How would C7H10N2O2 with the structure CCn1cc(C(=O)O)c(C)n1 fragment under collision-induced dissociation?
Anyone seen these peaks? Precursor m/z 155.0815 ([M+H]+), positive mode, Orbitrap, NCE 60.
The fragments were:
[42.034,826]|[53.038,73]|[54.034,74]|[56.049,740]|[68.013,82]|[83.060,999] <C4H7N2+>|[109.039,247] <C5H5N2O+>|[127.050,166] <C5H7N2O2+>
